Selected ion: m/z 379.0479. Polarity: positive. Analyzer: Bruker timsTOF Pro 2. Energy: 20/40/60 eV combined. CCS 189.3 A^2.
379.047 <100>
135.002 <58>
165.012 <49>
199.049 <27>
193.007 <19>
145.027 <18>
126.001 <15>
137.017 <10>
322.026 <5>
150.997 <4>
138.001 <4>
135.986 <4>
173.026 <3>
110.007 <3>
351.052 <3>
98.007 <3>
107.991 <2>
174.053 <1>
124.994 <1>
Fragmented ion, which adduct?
[M+H]+
Molecular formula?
C16H9F3N4O2S
Write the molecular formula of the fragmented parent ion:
C16H10F3N4O2S+
Product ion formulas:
351.052 C15H10F3N4OS+, 199.049 C9H6F3N2+, 145.027 C7H4F3+, 135.986 C6H2NOS+
Give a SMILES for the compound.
C(c1nc(-c2ccc(C(F)(F)F)cc2)no1)n1cnc2sccc2c1=O
